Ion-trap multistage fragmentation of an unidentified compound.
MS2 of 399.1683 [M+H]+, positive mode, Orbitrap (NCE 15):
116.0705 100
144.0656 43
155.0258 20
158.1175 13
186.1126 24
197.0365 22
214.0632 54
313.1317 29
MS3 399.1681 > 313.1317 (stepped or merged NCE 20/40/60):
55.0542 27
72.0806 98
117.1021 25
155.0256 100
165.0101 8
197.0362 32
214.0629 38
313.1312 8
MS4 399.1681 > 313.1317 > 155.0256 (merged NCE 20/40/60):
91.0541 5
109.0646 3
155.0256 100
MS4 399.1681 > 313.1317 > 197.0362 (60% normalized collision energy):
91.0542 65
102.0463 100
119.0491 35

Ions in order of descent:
C19H28ClN2O5+ -(C4H6O2)-> C15H22ClN2O3+ -(C7H14N2O2)-> C8H8ClO+
C19H28ClN2O5+ -(C4H6O2)-> C15H22ClN2O3+ -(C5H12N2O)-> C10H10ClO2+
1. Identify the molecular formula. C19H27ClN2O5
2. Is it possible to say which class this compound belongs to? Organic acids and derivatives > Peptidomimetics > Hybrid peptides
3. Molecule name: (S,S)-Valifenalate
4. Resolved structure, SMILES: COC(=O)CC(NC(=O)C(NC(=O)OC(C)C)C(C)C)c1ccc(Cl)cc1
